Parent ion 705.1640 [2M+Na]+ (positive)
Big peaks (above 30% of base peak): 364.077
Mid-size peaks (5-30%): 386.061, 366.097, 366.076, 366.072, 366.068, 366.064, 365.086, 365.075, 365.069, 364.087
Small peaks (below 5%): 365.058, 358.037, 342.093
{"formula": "C14H19N3O3S2", "rdbe": "7", "instrument": "Bruker timsTOF Pro 2", "collision_energy": "60 eV", "ccs": "237.6"}
